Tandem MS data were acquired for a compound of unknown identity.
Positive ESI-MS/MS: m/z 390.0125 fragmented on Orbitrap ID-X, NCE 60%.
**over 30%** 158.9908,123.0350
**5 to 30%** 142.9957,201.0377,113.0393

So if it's [M+H]+, the molecule itself is 390.0125 - 1.0073 = 389.0052 Da.
Accurate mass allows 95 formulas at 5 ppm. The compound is C16H14Cl2FNO3S (-0.8 ppm, 9 rings plus double bonds).
Main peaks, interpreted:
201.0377 C9H10FO2S+, loss of C7H5Cl2NO
158.9908 C6H4FO2S+, loss of C10H11Cl2NO
142.9957 C6H4FOS+, loss of C10H11Cl2NO2
123.0350 C3H9NO2S+, loss of C13H6Cl2FO
Substructure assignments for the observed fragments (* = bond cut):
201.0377 *CCCS(=O)(=O)c1ccc(F)cc1
158.9908 *S(=O)(=O)c1ccc(F)cc1
Answer: C16H14Cl2FNO3S, O=C(CCCS(=O)(=O)c1ccc(F)cc1)Nc1cccc(Cl)c1Cl
